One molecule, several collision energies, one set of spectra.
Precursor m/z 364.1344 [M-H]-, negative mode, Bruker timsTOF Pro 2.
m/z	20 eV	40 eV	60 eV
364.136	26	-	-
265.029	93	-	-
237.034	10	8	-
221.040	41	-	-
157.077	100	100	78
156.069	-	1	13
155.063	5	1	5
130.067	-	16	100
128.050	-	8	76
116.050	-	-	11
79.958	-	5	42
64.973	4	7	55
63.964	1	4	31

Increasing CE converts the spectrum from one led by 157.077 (C10H9N2-) to one led by 130.067 (C9H8N-).
{"fragments": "265.029 C11H9N2O4S-; 237.034 C10H9N2O3S-; 221.040 C10H9N2O2S-; 157.077 C10H9N2-; 130.067 C9H8N-; 128.050 C9H6N-; 116.050 C8H6N-; 79.958 O3S-", "formula": "C17H23N3O4S", "smiles": "CC1CCN(S(=O)(=O)NC(Cc2c[nH]c3ccccc23)C(=O)O)CC1"}
